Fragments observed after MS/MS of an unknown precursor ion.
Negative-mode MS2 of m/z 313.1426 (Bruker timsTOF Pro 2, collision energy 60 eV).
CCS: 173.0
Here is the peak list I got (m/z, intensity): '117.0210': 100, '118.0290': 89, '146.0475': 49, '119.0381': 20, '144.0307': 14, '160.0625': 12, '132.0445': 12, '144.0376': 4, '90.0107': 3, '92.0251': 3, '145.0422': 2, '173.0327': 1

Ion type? [M-H]-
Top-ranked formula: C15H18N6O2
Substructures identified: amide, aniline nitrogen, furan, imidazole, pyrimidine
Resolved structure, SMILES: n1cnc2nc[nH]c2c1N(C)CC(=O)N(C)Cc1ccoc1C
Title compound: N-methyl-2-[methyl(7H-purin-6-yl)amino]-N-[(2-methylfuran-3-yl)methyl]acetamide
